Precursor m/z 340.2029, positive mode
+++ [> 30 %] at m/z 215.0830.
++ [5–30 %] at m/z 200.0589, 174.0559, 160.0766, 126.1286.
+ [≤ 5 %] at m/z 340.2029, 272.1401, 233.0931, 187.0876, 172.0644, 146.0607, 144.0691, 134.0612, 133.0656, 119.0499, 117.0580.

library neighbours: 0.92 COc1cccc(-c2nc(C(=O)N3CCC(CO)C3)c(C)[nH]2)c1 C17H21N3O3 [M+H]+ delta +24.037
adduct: [M+H]+
formula: C20H25N3O2
fragments: 272.1401 C15H18N3O2+; 215.0830 C12H11N2O2+; 200.0589 C11H8N2O2+; 172.0644 C10H8N2O+; 126.1286 C8H16N+
rdbe: 10
groups: amide; methoxy; benzene ring; imidazole
smiles: COc1cccc(-c2nc(C(=O)N(C3CCCC3)C3CC3)c(C)[nH]2)c1
instrument: Bruker timsTOF Pro 2
collision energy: 20/40/60 eV combined
ccs: 188.3
